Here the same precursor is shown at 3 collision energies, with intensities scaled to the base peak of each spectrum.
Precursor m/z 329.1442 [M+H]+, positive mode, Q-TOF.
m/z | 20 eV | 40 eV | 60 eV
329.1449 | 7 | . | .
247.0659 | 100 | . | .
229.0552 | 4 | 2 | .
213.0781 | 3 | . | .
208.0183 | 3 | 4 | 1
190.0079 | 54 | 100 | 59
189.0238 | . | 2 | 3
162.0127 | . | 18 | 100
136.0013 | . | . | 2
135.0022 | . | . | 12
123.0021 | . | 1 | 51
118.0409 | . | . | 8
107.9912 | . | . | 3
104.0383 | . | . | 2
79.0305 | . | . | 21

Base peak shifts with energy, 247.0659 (C11H11N4OS+) first, then 162.0127 (C7H4N3S+) at the top of the ramp.
Annotate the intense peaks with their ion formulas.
247.0659 C11H11N4OS+; 190.0079 C8H4N3OS+; 162.0127 C7H4N3S+; 135.0022 C6H3N2S+; 79.0305 C4H3N2+
Neutral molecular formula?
C17H20N4OS
SMILES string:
O=C(c1csc(-c2ncccn2)n1)N(C1CCCCC1)C1CC1
